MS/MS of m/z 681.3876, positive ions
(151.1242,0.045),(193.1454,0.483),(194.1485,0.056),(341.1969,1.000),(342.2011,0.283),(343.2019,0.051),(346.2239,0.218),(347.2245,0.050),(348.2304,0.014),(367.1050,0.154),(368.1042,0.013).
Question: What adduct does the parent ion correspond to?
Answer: [2M+H]+
Question: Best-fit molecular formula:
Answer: C19H24N4O2
Question: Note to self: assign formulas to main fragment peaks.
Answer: 341.1969 C19H25N4O2+, 193.1454 C10H17N4+
Question: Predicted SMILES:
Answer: CCc1ccc(O)c(C(=O)N2CCC(c3nnc4n3CCC4)CC2)c1
Question: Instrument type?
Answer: Bruker timsTOF Pro 2
Question: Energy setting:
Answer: stepped 20/40/60 eV
Question: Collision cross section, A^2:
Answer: 255.9
